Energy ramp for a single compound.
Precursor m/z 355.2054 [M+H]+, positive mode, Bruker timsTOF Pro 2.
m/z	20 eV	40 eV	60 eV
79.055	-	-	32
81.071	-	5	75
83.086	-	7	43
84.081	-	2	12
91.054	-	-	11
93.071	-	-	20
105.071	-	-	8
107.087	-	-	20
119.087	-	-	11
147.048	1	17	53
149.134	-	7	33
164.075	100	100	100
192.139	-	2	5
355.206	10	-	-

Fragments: 164.075 C6H14NO2S+; 149.134 C11H17+; 147.048 C6H11O2S+; 119.087 C9H11+; 107.087 C8H11+; 93.071 C7H9+; 84.081 C5H10N+; 83.086 C6H11+
Formula: C18H30N2O3S
Smiles: CC1CCC(NC(=O)NCC2C3CC4CC(C3)CC2C4)CS1(=O)=O
